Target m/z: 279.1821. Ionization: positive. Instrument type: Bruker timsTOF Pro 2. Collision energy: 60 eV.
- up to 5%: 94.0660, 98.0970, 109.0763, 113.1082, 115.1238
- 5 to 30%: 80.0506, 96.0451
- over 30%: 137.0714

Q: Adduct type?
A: [M+H]+
Q: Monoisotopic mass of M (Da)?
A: 278.1743
Q: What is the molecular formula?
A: C14H22N4O2
Q: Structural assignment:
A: Cc1nc(C)c(CC(=O)N2CCN(C)CC2C)c(=O)[nH]1
Q: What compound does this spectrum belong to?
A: 5-[2-(2,4-dimethylpiperazin-1-yl)-2-oxoethyl]-2,6-dimethyl-3,4-dihydropyrimidin-4-one
